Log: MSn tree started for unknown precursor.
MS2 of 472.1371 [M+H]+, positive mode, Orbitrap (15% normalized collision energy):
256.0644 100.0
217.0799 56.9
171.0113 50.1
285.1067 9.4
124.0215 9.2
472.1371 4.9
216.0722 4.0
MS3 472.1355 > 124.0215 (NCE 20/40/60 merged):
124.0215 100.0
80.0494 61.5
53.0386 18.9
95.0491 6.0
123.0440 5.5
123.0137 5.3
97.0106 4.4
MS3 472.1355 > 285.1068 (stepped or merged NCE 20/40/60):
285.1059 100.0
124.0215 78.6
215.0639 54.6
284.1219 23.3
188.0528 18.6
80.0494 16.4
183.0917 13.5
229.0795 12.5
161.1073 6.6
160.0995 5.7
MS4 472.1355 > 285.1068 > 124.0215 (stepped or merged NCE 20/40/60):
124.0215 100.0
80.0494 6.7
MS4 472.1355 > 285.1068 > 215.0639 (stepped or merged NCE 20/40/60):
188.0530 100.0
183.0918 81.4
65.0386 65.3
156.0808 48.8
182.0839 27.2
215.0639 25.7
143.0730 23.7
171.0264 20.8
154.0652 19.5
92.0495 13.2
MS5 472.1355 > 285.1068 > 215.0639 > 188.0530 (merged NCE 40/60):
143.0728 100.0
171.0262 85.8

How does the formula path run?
C23H26N3O4S2+ -(C17H20N2O4S)-> C6H6NS+
C23H26N3O4S2+ -(C7H9NO3S)-> C16H17N2OS+ -(C10H11NO)-> C6H6NS+
C23H26N3O4S2+ -(C7H9NO3S)-> C16H17N2OS+ -(C4H6O)-> C12H11N2S+ -(CHN)-> C11H10NS+
Molecular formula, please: C23H25N3O4S2
Annotation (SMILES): O=S(=O)(NCCCC(=O)Nc1ccc(Sc2ccc(N)cc2)cc1)c1ccc(OC)cc1
Proper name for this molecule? BI-6C9
